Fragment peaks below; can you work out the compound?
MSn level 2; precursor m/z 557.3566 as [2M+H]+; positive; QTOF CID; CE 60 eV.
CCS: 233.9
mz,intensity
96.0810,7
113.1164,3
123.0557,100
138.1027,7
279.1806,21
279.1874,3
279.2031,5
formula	C14H22N4O2
groups	amide, tertiary amine, piperidine, morpholine, pyrazole
smiles	Cc1nn(C)cc1C(=O)N1CCOC2CCN(C)CC21
